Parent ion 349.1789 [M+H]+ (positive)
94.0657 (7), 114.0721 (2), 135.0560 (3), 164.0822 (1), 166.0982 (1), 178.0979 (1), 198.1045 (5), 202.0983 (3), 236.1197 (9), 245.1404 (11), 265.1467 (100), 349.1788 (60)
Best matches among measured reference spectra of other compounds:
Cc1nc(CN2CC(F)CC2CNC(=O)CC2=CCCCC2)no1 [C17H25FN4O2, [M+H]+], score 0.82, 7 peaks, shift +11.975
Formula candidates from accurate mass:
C16H21FN6O2 (+1.8 ppm), C17H29ClO5 (+3.7 ppm), C10H26ClFN6O4 (+8.1 ppm), C15H29ClN4OS (-9.9 ppm); 54 CHNOPSFCl formulas within 10 ppm
Based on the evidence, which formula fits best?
C16H21FN6O2
Elemental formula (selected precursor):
C16H22FN6O2+
From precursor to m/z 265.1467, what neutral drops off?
C3H4N2O
Identify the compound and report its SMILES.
Cc1nc(CN2CC(F)CC2CNC(=O)c2n[nH]c3c2CCC3)no1
Instrument:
Bruker timsTOF Pro 2
Collision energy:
20 eV
Collision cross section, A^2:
182.5
